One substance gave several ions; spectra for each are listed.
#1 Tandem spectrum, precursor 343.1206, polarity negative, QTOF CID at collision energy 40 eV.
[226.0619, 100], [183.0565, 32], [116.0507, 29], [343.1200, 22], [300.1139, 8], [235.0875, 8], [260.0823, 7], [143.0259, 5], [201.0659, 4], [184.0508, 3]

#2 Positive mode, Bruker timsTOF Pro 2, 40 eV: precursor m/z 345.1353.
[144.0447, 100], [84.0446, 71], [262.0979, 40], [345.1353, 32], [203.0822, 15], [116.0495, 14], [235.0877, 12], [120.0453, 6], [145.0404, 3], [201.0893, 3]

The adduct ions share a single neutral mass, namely 344.1279 from 343.1206 as [M-H]-; 344.1280 from 345.1353 as [M+H]+.
FORMULA: C20H16N4O2
FRAGMENTS: from the [M+H]+ precursor, 262.0979 C16H12N3O+; 235.0877 C15H11N2O+; 144.0447 C9H6NO+; 120.0453 C7H6NO+; 116.0495 C8H6N+
SMILES: Cc1cc(=O)[nH]c(-c2ccc(NC(=O)c3cccc(CC#N)c3)cc2)n1
